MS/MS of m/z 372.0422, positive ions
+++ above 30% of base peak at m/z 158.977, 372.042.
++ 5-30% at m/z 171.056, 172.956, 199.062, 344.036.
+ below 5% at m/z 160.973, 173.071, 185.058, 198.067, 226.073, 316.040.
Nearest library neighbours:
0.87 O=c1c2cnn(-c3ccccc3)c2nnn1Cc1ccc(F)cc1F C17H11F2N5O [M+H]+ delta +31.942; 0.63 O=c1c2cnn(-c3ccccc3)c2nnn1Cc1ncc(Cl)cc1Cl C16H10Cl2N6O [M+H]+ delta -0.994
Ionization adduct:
[M+H]+
Chemical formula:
C17H11Cl2N5O
Propose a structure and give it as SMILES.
O=c1c2cnn(-c3ccccc3)c2nnn1Cc1cc(Cl)ccc1Cl
Library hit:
3-[(2,5-dichlorophenyl)methyl]-7-phenyl-3H,4H,7H-pyrazolo[3,4-d][1,2,3]triazin-4-one
MS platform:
Bruker timsTOF Pro 2
Which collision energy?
20 eV
CCS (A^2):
258.8
